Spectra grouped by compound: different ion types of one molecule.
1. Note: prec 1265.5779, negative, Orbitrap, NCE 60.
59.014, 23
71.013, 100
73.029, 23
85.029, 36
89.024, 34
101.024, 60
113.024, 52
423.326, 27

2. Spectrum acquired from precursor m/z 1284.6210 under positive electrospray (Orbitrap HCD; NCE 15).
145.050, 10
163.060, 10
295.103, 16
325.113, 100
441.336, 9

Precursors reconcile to 1266.5852 from 1265.5779 as [M-H]-, 1266.5872 from 1284.6210 as [M+NH4]+.
1. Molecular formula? C59H94O29
2. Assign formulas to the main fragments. from the [M+NH4]+ precursor, 325.113 C12H21O10+; 295.103 C11H19O9+; 163.060 C6H11O5+; 145.050 C6H9O4+
3. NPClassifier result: Terpenoids; Triterpenoids
4. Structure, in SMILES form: CC1(C)CCC2(C(=O)OC3OC(COC4OC(CO)C(O)C(O)C4OC4OC(CO)C(O)C(O)C4O)C(O)C(OC4OC(CO)C(O)C(O)C4O)C3O)CCC3(C)C(=CCC4C5(C)CCC(OC6OCC(O)C(O)C6O)C(C)(C(=O)O)C5CCC43C)C2C1
